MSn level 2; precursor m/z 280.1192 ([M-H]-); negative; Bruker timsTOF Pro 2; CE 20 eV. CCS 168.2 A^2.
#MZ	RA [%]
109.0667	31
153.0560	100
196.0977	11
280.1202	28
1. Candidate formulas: C14H19NO5 (+0.5 ppm), C12H21F2NO2S (+1.3 ppm), C9H20ClN5O3 (+3.6 ppm), C7H16F5N5O (-3.6 ppm), C15H20FNOS (+5.4 ppm); 15 CHNOPSFCl formulas within 10 ppm
2. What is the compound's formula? C14H19NO5
3. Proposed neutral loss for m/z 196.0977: C4H4O2
4. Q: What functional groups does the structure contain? carboxylic acid; amide; morpholine; furan
5. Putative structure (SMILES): CCc1cc(C)c(C(=O)N2CCOC(CC(=O)O)C2)o1
